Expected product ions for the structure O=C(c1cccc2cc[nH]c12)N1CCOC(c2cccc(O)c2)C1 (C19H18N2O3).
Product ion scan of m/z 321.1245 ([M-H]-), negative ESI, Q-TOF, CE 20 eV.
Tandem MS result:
m/z=135.0452 i=999 ion=C8H7O2-
m/z=321.1248 i=886 ion=C19H17N2O3-
m/z=160.0406 i=290 ion=C9H6NO2-
m/z=185.0721 i=173 ion=C11H9N2O-
m/z=160.0766 i=108 ion=C10H10NO-
m/z=116.0508 i=36 ion=C8H6N-
CCS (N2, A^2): 171.5
